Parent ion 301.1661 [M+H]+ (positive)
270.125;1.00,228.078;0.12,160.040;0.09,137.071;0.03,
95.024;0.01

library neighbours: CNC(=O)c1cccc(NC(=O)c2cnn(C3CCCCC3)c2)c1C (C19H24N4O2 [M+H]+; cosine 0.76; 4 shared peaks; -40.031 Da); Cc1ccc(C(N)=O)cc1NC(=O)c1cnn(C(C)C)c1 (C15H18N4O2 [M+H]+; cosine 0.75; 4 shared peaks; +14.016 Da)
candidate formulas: C16H20N4O2 (+0.7 ppm), C11H23F3N4S (-2.4 ppm), C13H26F2O3S (+5.8 ppm), C9H25FN6S2 (+7.4 ppm), C10H25ClN4O4 (+8.0 ppm); 27 CHNOPSFCl formulas within 10 ppm
formula: C16H20N4O2
rdbe: 9
smiles: CCCn1nccc1C(=O)Nc1ccc(C)cc1C(=O)NC
name: N-[4-methyl-2-(methylcarbamoyl)phenyl]-1-propyl-1H-pyrazole-5-carboxamide
instrument: Bruker timsTOF Pro 2
collision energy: 20 eV
ccs: 176.9
